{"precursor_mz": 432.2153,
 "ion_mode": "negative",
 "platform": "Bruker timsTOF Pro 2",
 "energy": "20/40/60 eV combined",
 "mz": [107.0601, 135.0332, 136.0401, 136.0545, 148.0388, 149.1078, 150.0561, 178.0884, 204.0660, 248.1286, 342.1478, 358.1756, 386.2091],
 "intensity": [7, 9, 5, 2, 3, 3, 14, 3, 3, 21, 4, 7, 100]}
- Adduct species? [M+HCOO]-
- Suggest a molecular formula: C21H29N3O4
- Structure, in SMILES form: CCOc1ccc(CNC(=O)C2CCOC2c2ccnn2C(C)C)cc1OC
